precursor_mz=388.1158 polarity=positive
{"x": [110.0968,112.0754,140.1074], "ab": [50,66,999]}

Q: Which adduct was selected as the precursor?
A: [M+H]+
Q: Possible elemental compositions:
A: C15H22Cl2F3N3O (-1.8 ppm), C16H17ClF3N5O (+3.0 ppm), C16H22ClF4NOS (+9.9 ppm); 135 CHNOPSFCl formulas within 10 ppm
Q: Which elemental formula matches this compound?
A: C16H17ClF3N5O
Q: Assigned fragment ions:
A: 140.1074 C8H14NO+; 112.0754 C6H10NO+; 110.0968 C7H12N+
Q: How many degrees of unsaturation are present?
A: 9
Q: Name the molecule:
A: 8-({1-[4-chloro-2-(trifluoromethyl)phenyl]-1H-1,2,3,4-tetrazol-5-yl}methyl)-5-oxa-8-azaspiro[3.5]nonane
Q: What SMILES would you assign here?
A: C1CCC12CN(Cc1nnnn1-c1ccc(Cl)cc1C(F)(F)F)CCO2
Q: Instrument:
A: Bruker timsTOF Pro 2
Q: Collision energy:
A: 40 eV
Q: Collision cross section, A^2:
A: 184.5
